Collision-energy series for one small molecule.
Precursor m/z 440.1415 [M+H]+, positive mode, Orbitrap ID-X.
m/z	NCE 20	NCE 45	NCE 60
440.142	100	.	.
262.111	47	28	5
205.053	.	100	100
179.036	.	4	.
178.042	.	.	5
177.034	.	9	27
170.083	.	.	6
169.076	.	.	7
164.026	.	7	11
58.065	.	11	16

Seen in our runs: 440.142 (C23H24Cl2N5+) tops the low-energy scan, 205.053 (C11H10ClN2+) tops the high-energy scan.
For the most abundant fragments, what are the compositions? 262.111 C14H17ClN3+, 205.053 C11H10ClN2+, 164.026 C9H7ClN+, 58.065 C3H8N+
Which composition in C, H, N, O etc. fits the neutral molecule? C23H23Cl2N5
Propose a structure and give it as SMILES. CN(CCNc1ccnc2cc(Cl)ccc12)CCNc1ccnc2cc(Cl)ccc12
